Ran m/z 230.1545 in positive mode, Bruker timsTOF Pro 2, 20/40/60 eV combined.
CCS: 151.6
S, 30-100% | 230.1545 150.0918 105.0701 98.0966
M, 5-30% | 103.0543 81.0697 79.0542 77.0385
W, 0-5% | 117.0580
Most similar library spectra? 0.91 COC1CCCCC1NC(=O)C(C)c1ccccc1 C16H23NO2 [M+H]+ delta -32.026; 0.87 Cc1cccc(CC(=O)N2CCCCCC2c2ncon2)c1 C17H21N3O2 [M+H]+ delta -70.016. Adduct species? [M+H-NH3]+. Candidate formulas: C15H22N2O (+2.3 ppm), C12H23FN2O2 (-2.4 ppm), C14H27ClO (-5.2 ppm), C8H19FN8 (+8.5 ppm); 5 CHNOPSFCl formulas within 10 ppm. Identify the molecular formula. C15H22N2O. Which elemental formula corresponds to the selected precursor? C15H20NO+. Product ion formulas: 150.0918 C9H12NO+, 105.0701 C8H9+, 103.0543 C8H7+, 98.0966 C6H12N+, 81.0697 C6H9+, 79.0542 C6H7+, 77.0385 C6H5+. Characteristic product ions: 77.0385 = phenyl. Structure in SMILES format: CC(C(=O)NC1CCCCC1N)c1ccccc1.
